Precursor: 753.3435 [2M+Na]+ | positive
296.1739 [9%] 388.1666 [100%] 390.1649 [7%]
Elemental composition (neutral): C18H27N3O3S
From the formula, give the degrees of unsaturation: 7
Please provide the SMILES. C1CN(CCC(=O)N2CCCC2c2cccc(N(C)C)c2)S(=O)(=O)C1
Instrument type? Bruker timsTOF Pro 2
Energy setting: 60 eV
CCS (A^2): 273.1
